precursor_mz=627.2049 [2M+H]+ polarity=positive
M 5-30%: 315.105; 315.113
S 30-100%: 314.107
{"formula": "C12H13F2N5O3", "instrument": "Bruker timsTOF Pro 2", "collision_energy": "20 eV", "ccs": "219.7"}
